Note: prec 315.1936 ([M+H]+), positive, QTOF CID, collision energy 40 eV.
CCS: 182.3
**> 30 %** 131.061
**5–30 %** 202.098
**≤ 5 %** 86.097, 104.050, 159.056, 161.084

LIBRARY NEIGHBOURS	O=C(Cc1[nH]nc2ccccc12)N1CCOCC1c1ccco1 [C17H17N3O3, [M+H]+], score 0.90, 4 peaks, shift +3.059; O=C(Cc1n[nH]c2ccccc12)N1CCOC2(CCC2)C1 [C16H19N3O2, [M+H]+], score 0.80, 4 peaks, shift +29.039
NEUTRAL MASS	314.1855
FORMULA	C16H22N6O
SMILES	CCN(CCNC(=O)Cc1ccc(-n2cnnn2)cc1)C1CC1
